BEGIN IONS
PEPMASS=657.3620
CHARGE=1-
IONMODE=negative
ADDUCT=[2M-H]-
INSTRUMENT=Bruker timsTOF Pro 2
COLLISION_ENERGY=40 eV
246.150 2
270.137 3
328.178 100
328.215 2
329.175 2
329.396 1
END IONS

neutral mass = 329.1852
precursor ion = C34H45N10O4-
fragments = 328.178 C17H22N5O2-, 270.137 C14H16N5O-
formula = C17H23N5O2
rdbe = 9
groups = alcohol, pyridine
smiles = OCC1CC(Nc2nc3cccnc3nc2NC2CC(CO)C2)C1
